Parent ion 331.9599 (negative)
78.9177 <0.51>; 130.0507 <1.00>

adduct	[M-H]-
formula	C11H12BrNO4S
fragments	130.0507 C5H8NO3-; 78.9177 Br-
groups	carboxylic acid, amide, morpholine, thiophene, aryl bromide
smiles	O=C(O)C1CN(C(=O)Cc2ccc(Br)s2)CCO1
instrument	Bruker timsTOF Pro 2
collision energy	60 eV
ccs	229.2
